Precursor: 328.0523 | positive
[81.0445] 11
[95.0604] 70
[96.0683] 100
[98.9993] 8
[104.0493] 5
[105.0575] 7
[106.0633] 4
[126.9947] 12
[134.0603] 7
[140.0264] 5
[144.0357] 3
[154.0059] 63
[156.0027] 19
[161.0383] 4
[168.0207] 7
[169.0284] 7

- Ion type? [M+H]+
- Formulas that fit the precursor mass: C13H14ClN3O3S (+1.8 ppm), C8H14ClF4N3O2S (+5.8 ppm), C7H14F4N3O3PS (+6.3 ppm), C15H12ClF2NO3 (-7.2 ppm); 93 CHNOPSFCl formulas within 10 ppm
- Formula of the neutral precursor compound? C13H14ClN3O3S
- Main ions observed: 154.0059 C7H5ClNO+; 96.0683 C5H8N2+; 95.0604 C5H7N2+
- Unsaturation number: 8
- Translate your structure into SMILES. Cc1n[nH]c(C)c1S(=O)(=O)N1CCOc2ccc(Cl)cc21
- State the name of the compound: 6-chloro-4-[(3,5-dimethyl-1H-pyrazol-4-yl)sulfonyl]-3,4-dihydro-2H-1,4-benzoxazine
- Instrument: Bruker timsTOF Pro 2
- Which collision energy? 60 eV
- Collision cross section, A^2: 170.1
